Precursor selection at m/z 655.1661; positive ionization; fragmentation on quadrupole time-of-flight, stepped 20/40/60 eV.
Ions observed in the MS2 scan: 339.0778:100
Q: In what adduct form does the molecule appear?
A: [2M+Na]+
Q: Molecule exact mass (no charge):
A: 316.0882
Q: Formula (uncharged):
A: C16H16N2O3S
